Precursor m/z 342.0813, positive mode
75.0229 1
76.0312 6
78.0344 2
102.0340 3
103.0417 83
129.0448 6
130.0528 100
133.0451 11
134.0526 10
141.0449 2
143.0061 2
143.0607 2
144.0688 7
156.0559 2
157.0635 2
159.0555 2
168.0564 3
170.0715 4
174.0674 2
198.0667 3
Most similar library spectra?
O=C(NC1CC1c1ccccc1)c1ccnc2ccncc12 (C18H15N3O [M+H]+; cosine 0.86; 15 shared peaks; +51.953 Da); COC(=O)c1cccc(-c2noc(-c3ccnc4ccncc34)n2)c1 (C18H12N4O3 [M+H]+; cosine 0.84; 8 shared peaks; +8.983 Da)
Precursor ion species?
[M+H]+
Candidate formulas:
C18H13ClFN3O (+2.7 ppm), C8H14ClF2N9S (-2.7 ppm), C8H11ClF3N9O (+3.8 ppm); 92 CHNOPSFCl formulas within 10 ppm
Based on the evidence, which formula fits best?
C18H13ClFN3O
Which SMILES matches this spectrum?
C1(c2ccc(Cl)c(F)c2)CC1NC(=O)c1ccnc2ccncc12
Instrument:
Bruker timsTOF Pro 2
Which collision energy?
60 eV
Collision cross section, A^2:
187.6
